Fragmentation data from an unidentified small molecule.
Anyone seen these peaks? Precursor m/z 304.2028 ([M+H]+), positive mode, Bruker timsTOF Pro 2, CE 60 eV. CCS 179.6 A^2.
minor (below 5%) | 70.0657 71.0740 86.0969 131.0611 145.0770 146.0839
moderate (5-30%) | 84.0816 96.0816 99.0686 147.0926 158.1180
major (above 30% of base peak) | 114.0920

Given [M+H]+, one obtains M = 304.2028 - 1.0073 = 303.1955 Da.
Neutral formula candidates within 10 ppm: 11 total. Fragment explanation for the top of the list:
C14H26FN3O3 -1.0 ppm, 87%
C15H30NO3P -2.7 ppm, 87%
C17H25N3O2 +2.8 ppm, 93%
C17H25N3O2 is favoured by the fragmentation data (+2.8 ppm; RDBE 7).
Fragments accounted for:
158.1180 C8H16NO2+, loss of C9H10N2
147.0926 C9H11N2+, loss of C8H15NO2
114.0920 C6H12NO+, loss of C11H14N2O
99.0686 C5H9NO+, loss of C12H17N2O
96.0816 C6H10N+, loss of C11H16N2O2
84.0816 C5H10N+, loss of C12H16N2O2
70.0657 C4H8N+, loss of C13H18N2O2
Taken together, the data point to Cc1cc2ncn(CC(O)CN3CCOC(C)C3)c2cc1C (C17H25N3O2).
The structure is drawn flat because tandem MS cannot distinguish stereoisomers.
